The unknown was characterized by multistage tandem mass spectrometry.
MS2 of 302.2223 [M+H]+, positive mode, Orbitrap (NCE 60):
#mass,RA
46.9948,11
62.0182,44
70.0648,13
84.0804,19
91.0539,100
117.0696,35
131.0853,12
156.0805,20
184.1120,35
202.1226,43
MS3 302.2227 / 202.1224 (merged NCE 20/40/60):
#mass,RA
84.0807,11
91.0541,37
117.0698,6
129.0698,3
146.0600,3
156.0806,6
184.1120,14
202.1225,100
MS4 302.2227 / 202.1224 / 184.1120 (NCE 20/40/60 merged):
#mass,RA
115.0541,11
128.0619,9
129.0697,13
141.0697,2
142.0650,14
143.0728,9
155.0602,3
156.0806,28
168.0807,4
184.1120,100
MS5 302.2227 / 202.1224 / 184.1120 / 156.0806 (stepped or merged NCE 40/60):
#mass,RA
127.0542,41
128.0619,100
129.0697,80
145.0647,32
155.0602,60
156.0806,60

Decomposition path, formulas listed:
C18H28N3O+, minus C5H12N2 gives C13H16NO+, minus H2O gives C13H14N+, minus C2H4 gives C11H10N+
FORMULA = C18H27N3O
SMILES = CN1CCN(C(=O)N2CCCCC(c3ccccc3)C2)CC1
